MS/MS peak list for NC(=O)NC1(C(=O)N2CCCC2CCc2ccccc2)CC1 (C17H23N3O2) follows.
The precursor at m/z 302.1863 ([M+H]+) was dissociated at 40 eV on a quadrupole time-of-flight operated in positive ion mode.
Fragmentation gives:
81.0698	7
82.0287	5
84.0446	14
84.0810	2
91.0546	100
99.0557	38
105.0704	4
110.0233	2
115.0535	2
117.0702	67
127.0503	9
129.0716	2
131.0853	10
159.1159	4
176.1436	94
Collision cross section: 167.1
